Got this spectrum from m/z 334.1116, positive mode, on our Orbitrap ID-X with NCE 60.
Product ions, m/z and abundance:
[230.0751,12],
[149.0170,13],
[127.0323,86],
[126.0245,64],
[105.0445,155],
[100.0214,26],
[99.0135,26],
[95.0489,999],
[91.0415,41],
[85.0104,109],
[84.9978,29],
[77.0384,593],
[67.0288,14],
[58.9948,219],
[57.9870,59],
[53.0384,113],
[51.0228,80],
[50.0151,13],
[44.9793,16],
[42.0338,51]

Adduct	[M]+
Formula	C18H16N5S+
Name	Thiazolyl Blue cation
Smiles	Cc1nc(-[n+]2nc(-c3ccccc3)nn2-c2ccccc2)sc1C
